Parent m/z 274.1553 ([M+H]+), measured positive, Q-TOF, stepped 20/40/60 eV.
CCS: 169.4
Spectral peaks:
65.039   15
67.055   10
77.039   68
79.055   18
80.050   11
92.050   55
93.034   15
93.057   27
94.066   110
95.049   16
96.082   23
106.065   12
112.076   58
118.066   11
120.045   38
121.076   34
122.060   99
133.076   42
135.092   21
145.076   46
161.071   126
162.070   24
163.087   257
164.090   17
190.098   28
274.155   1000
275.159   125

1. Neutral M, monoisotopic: 273.1477
2. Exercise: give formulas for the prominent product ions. 163.087 C9H11N2O+; 161.071 C9H9N2O+; 122.060 C7H8NO+; 94.066 C6H8N+; 77.039 C6H5+
3. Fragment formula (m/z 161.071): C9H9N2O+
4. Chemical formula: C15H19N3O2
5. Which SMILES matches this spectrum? Cc1ncc(C(=O)N2CC(O)C3(CC3)C2)c(C2CC2)n1
